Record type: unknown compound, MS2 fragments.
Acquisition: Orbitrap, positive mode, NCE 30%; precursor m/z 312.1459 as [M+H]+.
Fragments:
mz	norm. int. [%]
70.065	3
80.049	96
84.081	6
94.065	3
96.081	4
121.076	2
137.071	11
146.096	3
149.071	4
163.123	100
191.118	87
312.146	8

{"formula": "C16H17N5O2", "smiles": "N#Cc1nccnc1OC1CCCN(C(=O)Cn2cccc2)C1"}
